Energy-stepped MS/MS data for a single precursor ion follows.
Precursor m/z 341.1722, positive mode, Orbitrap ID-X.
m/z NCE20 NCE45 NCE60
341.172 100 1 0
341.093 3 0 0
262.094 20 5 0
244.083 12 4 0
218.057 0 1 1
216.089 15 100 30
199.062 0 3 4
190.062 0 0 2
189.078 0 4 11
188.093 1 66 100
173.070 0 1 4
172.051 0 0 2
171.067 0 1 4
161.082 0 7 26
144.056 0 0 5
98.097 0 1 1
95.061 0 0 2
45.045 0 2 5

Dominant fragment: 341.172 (C17H21N6O2+) at low energy, 188.093 (C9H10N5+) at high energy.
1. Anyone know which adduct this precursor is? [M+H]+
2. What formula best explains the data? C17H20N6O2
3. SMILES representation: Cc1cc(Nc2cc(N)ncn2)c(=O)n2c1C(=O)NC21CCCCC1
4. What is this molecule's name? Tomivosertib
